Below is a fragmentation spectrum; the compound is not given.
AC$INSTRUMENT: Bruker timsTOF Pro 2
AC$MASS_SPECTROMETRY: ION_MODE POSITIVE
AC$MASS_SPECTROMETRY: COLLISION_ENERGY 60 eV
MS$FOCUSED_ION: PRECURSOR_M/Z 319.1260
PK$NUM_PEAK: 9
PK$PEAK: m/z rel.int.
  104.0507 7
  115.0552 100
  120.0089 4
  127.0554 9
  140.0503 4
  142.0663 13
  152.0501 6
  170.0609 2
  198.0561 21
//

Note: [M+H]+ assumed; M = 319.1260 - 1.0073 = 318.1187 Da.
Mass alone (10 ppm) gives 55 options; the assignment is C17H16F2N2O2, error +2.3 ppm, RDBE 10.
Consistent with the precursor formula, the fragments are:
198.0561 C12H8NO2+, loss of C5H9F2N
120.0089 C6H2NO2+, loss of C11H15F2N
115.0552 C6H8FO+, loss of C11H9FN2O
Q: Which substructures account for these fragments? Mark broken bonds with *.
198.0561 *C(=O)c1ccc(-c2ccccc2)[nH]c1=O
120.0089 *C(=O)c1ccc(*)[nH]c1=O
These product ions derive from O=C(c1ccc(-c2ccccc2)[nH]c1=O)N(CC(F)F)C1CC1, molecular formula C17H16F2N2O2.
